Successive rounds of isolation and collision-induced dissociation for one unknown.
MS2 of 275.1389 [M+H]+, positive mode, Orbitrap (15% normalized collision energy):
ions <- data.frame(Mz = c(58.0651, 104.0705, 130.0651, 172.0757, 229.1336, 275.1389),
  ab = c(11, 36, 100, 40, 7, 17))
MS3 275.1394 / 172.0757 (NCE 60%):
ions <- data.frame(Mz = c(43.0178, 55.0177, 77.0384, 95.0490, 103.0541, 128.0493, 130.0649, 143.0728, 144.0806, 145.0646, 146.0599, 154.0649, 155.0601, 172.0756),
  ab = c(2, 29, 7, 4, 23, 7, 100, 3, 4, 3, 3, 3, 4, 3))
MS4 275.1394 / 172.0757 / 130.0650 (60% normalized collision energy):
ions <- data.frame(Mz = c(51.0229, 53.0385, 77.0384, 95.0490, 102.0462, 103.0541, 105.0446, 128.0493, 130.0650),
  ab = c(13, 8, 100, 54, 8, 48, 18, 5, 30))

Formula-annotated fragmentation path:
C15H19N2O3+, minus C4H9NO2 gives C11H10NO+, minus C2H2O gives C9H8N+
- Candidate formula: C15H18N2O3
- Compound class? Amino acids, peptides, and analogues
- Predicted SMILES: c1[nH]c2ccccc2c1CCC(=O)NC(CC)C(=O)O
- Name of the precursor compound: 2-{[3-(1H-indol-3-yl)propanoyl]amino}butanoic acid
